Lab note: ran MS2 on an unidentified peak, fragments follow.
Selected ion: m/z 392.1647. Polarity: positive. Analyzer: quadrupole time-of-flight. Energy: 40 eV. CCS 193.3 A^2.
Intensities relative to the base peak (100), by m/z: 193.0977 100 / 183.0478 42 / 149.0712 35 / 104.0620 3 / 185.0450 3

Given [M+H]+, one obtains M = 392.1647 - 1.0073 = 391.1574 Da.
Candidates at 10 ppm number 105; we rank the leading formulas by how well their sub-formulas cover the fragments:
C12H25N9O2S2 +0.4 ppm, 100%
C17H19F2N7O2 +1.5 ppm, 100%
C19H25N3O4S +2.2 ppm, 100%
The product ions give C19H25N3O4S and C12H25N9O2S2 the same support; formula: C19H25N3O4S (+2.2 ppm, RDBE 9).
Assigned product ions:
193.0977 C10H13N2O2+, loss of C9H13NO2S
183.0478 C9H11O2S+, loss of C10H15N3O2
149.0712 C8H9N2O+, loss of C11H17NO3S
104.0620 C8H8+, loss of C11H18N3O4S
Substructure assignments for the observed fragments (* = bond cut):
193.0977 *C(=O)c1nn(C)c2c1CC(C)OC2C
183.0478 *Cc1ccc(C)c(S(C)(=O)=O)c1
104.0620 *Cc1ccc(C)c(*)c1
Pretty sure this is C1(C)Cc2c(C(=O)NCc3ccc(C)c(S(C)(=O)=O)c3)nn(C)c2C(C)O1 - formula checks out as C19H25N3O4S.
